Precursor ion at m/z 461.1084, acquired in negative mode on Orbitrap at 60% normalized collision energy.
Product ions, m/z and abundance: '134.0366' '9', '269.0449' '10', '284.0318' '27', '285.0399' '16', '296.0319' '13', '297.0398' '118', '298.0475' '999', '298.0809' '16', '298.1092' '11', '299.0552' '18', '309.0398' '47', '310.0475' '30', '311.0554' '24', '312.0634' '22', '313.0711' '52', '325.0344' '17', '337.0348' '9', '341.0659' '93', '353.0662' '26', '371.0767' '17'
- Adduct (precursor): [M-H]-
- Which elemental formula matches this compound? C22H22O11
- Class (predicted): Phenylpropanoids and polyketides / Flavonoids
- Origin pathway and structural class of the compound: Shikimates and Phenylpropanoids; Flavonoids
- Best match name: Isoscoparin
- Proposed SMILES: COc1cc(-c2cc(=O)c3c(O)c(C4OC(CO)C(O)C(O)C4O)c(O)cc3o2)ccc1O
